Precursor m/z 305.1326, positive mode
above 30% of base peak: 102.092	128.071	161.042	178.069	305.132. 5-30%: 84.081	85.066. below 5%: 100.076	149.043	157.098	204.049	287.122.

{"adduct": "[M+H]+", "formula": "C16H20N2O2S", "fragments": "178.069 C10H12NS+, 161.042 C10H9S+, 128.071 C6H10NO2+, 102.092 C5H12NO+, 84.081 C5H10N+", "smiles": "C(=O)(NCCc1csc2ccccc12)N1CCCC1CO", "instrument": "Bruker timsTOF Pro 2", "collision_energy": "20 eV", "ccs": "163.7"}
